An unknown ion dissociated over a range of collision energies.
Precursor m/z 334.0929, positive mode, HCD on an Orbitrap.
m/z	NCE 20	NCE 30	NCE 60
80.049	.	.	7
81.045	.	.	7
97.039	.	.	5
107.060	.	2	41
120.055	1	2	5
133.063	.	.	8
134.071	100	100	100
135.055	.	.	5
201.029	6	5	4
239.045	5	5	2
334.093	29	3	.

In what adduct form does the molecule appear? [M+H]+. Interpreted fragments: 134.071 C7H8N3+, 107.060 C6H7N2+. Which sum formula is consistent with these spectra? C15H13F2N5S. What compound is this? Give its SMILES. CN(c1nc2c(F)cc(F)cc2s1)C1CN(c2cnccn2)C1.
